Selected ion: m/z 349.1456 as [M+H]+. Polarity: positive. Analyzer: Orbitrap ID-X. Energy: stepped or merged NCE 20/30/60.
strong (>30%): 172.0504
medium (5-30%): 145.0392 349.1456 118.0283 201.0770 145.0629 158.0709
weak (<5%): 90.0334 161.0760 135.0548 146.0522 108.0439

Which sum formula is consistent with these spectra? C20H17FN4O
Proposed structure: O=C(c1ccc(-n2cncn2)cc1)N1CC=C(c2ccc(F)cc2)CC1
